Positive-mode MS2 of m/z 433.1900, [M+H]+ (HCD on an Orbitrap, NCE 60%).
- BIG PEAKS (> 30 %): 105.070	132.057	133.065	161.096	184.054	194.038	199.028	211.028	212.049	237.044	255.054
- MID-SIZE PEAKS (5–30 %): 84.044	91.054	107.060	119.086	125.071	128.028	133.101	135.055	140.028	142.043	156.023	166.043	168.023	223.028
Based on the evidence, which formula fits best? C21H28N4O4S
Write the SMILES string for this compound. S(c1nc2c(c(=O)[nH]c(=O)n2C)n1CC(O)COc1ccc(CC)cc1)C(C)CC
